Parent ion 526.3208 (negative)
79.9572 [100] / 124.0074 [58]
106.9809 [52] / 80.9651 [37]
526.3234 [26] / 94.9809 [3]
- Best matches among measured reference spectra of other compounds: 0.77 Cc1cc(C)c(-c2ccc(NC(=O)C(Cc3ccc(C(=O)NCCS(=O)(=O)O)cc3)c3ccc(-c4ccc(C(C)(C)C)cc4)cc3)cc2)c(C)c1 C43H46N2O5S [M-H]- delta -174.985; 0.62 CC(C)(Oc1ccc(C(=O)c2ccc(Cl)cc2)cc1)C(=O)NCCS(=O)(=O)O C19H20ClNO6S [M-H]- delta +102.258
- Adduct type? [M-H]-
- Provide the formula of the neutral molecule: C28H49NO6S
- Main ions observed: 124.0074 C2H6NO3S-; 106.9809 C2H3O3S-; 94.9809 CH3O3S-; 80.9651 HO3S-; 79.9572 O3S-
- Unsaturation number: 5
- Library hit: Tauro-Obeticholic acid
- Tentative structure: CCC1C(O)C2C3CCC(C(C)CCC(=O)NCCS(=O)(=O)O)C3(C)CCC2C2(C)CCC(O)CC12
- Instrument: Orbitrap ID-X
- CE: 75% (normalized)
